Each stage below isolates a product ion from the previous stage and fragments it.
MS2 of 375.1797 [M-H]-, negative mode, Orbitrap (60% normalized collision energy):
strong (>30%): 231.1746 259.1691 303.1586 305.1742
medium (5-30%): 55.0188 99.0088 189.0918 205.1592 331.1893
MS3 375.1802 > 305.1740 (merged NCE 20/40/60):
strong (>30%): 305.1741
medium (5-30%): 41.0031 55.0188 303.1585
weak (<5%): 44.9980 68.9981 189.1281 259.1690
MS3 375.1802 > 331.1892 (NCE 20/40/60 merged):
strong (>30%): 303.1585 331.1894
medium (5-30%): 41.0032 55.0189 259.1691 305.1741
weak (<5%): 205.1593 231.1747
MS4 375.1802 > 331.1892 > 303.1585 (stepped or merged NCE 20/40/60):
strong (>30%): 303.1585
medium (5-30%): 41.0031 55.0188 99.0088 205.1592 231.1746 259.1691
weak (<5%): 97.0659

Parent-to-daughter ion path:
C21H27O6- -(C3H2O2)-> C18H25O4-
C21H27O6- -(CO2)-> C20H27O4- -(C2H4)-> C18H23O4-
formula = C21H28O6
smiles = CC12CCC3C(C)(C)C(O)CCC3(C)C1Cc1c(oc(C(=O)O)cc1=O)O2
